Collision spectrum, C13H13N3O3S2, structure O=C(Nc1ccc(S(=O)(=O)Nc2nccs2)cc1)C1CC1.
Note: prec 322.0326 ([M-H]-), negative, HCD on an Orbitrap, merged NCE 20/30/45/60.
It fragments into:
MAJOR: 160.0765 [C10H10NO-] / 224.0386 [C10H10NO3S-] / 322.0317 [C13H12N3O3S2-] | MODERATE: 92.0500 [C6H6N-] / 97.9942 [C3H2N2S-] / 231.0594 | MINOR: 65.0140 / 167.0283 [C7H7N2OS-] / 176.0715
